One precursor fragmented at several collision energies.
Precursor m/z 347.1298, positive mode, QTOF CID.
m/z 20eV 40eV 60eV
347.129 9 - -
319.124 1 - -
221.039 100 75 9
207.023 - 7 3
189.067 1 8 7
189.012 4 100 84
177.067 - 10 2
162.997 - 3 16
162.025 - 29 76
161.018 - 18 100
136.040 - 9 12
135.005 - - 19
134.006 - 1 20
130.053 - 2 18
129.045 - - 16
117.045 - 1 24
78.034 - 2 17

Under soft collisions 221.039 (C10H9N2O2S+) leads; under hard collisions 161.018 (C8H5N2S+) leads.
1. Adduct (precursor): [M+H]+
2. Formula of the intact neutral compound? C15H18N6O2S
3. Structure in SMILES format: COC(=O)c1cccn2cc(CSc3nnnn3CC(C)C)nc12
